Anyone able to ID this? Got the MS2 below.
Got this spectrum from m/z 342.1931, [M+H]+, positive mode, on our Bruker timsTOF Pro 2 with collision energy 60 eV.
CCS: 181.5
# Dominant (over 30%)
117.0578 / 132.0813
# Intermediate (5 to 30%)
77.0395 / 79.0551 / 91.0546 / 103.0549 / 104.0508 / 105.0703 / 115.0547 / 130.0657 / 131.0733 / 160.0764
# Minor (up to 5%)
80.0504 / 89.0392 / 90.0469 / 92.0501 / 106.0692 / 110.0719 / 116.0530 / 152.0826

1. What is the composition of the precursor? C18H24N5O2+
2. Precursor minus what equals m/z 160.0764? C8H14N4O
3. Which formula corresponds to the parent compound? C18H23N5O2
4. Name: 6-cyclopropyl-N,2-dimethyl-N-{[(2S,3S)-3-(1H-1,2,4-triazol-5-yl)oxolan-2-yl]methyl}pyridine-3-carboxamide
5. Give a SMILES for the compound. Cc1nc(C2CC2)ccc1C(=O)N(C)CC1OCCC1c1ncn[nH]1
